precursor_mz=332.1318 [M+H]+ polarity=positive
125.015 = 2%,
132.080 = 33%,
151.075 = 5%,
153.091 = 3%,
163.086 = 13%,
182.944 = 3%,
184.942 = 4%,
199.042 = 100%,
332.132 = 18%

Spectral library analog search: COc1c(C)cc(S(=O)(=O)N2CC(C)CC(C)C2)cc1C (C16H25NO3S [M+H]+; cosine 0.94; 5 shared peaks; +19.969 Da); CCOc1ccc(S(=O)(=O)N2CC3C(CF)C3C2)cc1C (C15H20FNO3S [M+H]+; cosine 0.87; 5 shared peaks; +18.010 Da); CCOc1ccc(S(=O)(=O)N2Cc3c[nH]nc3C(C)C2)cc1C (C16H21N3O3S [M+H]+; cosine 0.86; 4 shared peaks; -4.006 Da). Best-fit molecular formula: C18H21NO3S. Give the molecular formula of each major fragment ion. 199.042 C9H11O3S+, 132.080 C9H10N+. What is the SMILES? CCOc1ccc(S(=O)(=O)N2CCc3ccccc3C2)cc1C. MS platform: Orbitrap ID-X. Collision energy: NCE 20.
